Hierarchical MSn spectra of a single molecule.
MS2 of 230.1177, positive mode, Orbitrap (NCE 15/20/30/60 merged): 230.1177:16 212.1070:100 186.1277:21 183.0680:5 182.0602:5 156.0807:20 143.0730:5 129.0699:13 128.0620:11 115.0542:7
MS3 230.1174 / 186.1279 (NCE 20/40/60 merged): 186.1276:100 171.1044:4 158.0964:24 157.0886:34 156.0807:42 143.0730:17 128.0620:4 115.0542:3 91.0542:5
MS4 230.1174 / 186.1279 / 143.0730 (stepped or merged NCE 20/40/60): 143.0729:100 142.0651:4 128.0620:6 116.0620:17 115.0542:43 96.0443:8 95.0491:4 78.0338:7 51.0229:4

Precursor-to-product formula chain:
C14H16NO2+, minus CO2 gives C13H16N+, minus C3H7 gives C10H9N+
Q: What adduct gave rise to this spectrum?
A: [M+H]+
Q: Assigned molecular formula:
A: C14H15NO2
Q: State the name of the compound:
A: 1-Ethyl-2-methyl-4-phenyl-1H-pyrrole-3-carboxylic acid
Q: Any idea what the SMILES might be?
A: CCn1cc(-c2ccccc2)c(C(=O)O)c1C
